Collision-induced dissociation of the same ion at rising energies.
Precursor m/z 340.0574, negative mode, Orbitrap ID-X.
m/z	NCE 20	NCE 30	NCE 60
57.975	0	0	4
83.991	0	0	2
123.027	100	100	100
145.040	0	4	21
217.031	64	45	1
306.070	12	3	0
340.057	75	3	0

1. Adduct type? [M-H]-
2. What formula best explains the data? C17H15N3OS2
3. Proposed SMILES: c1(C(=O)Nc2nnc(CSc3ccc(C)cc3)s2)ccccc1
